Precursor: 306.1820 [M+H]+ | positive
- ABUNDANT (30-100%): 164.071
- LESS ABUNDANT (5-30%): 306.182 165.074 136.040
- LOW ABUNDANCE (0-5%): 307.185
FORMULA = C16H23N3O3
NAME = 3-[(4aS,7aR)-4-methyl-octahydropyrrolo[3,4-b][1,4]oxazine-6-carbonyl]-2-ethoxy-6-methylpyridine
SMILES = c1(C(=O)N2CC3OCCN(C)C3C2)ccc(C)nc1OCC
INSTRUMENT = Bruker timsTOF Pro 2
COLLISION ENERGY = 20 eV
CCS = 179.3
